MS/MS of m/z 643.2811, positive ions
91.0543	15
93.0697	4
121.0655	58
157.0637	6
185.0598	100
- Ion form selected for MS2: [2M+H]+
- Formula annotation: C20H19NO3
- Suggested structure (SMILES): COc1ccc2cc(C(=O)NCc3ccccc3OC)ccc2c1
- MS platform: Bruker timsTOF Pro 2
- Energy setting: 60 eV
- CCS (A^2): 249.1
